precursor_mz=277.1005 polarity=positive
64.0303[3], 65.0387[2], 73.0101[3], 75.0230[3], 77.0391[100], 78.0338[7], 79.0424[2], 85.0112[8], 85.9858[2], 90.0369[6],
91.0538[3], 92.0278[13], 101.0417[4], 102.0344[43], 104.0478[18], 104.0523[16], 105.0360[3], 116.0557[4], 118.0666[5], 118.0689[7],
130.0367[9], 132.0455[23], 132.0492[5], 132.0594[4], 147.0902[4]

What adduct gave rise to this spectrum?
[M+H]+
Anyone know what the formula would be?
C14H16N2O2S
Groups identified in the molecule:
amide; thioether; benzene ring
Resolved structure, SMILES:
O=C(Cc1noc2ccccc12)N1CCCSCC1
Compound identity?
2-(1,2-benzoxazol-3-yl)-1-(1,4-thiazepan-4-yl)ethan-1-one
Which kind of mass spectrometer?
Bruker timsTOF Pro 2
Which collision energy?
60 eV
CCS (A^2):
161.7
